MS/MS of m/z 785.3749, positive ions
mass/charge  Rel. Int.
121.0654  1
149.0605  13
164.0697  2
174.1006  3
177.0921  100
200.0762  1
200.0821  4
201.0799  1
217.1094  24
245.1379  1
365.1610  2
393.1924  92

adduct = [2M+H]+
formula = C22H24N4O3
smiles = CCOc1ccc2c(c1)C(NC(=O)c1ccc(-c3n[nH]c(CC)n3)cc1)CCO2
name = N-(6-ethoxy-3,4-dihydro-2H-1-benzopyran-4-yl)-4-(5-ethyl-1H-1,2,4-triazol-3-yl)benzamide
instrument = Bruker timsTOF Pro 2
collision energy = 60 eV
ccs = 278.9
